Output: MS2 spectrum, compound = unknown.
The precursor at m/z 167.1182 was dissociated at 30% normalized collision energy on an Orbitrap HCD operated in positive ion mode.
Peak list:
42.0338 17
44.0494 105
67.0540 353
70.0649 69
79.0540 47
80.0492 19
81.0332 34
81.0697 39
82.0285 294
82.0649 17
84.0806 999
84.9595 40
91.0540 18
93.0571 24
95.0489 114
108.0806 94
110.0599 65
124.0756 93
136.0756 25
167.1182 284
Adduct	[M+H]+
Formula	C9H14N2O
Smiles	Cc1cc(C2CCCN2C)on1
